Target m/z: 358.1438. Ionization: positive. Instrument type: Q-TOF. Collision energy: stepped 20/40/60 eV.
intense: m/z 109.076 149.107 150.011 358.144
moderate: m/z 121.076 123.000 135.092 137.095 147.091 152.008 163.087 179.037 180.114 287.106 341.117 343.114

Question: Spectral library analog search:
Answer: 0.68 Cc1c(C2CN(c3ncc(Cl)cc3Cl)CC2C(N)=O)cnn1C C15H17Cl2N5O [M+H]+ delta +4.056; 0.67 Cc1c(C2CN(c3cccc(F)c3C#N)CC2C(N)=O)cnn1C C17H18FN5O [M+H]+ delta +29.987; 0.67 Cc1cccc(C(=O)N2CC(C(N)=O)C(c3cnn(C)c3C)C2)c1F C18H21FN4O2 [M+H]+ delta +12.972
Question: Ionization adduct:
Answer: [M+H]+
Question: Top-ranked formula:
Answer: C18H20ClN5O
Question: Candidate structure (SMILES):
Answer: Cc1c(C2CN(Cc3ccc(Cl)cc3C#N)CC2C(N)=O)cnn1C
